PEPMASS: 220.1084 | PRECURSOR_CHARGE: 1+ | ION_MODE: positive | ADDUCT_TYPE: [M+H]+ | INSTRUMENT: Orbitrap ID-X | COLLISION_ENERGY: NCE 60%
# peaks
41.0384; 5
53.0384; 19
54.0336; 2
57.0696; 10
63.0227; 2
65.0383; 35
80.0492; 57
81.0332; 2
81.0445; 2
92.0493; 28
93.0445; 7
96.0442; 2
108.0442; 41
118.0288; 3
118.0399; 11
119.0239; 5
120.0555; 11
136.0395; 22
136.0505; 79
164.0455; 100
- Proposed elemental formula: C11H13N3O2
- List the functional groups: carboxylic acid, pyridine, pyrazole
- Structure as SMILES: CC(C)Cn1ncc2cc(C(=O)O)cnc21
- Proper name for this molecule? 1-(2-methylpropyl)-1H-pyrazolo[3,4-b]pyridine-5-carboxylic acid
